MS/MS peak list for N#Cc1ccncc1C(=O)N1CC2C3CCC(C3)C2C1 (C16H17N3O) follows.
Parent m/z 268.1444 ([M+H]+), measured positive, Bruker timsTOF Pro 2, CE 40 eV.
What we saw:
strong (>30%): 77.039 [C6H5+] 79.055 [C6H7+] 93.070 [C7H9+] 131.024 [C7H3N2O+] 148.051 [C7H6N3O+] 268.145 [C16H18N3O+]
medium (5-30%): 67.055 [C5H7+] 91.055 [C7H7+] 103.029 [C6H3N2+] 121.102 [C9H13+] 136.113 [C9H14N+] 160.051 [C8H6N3O+]
CCS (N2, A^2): 160.3
